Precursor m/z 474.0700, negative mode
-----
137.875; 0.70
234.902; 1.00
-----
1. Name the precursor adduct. [M+Cl]-
2. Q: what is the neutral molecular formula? C21H22BrN5O
3. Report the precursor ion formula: C21H22BrClN5O-
4. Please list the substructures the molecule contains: amide, benzene ring, piperidine, aryl bromide
5. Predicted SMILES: NC(=O)C1CCN(c2nnc(-c3cccc(Br)c3)n2Cc2ccccc2)CC1
6. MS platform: Orbitrap ID-X
7. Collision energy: stepped or merged NCE 15/20/60
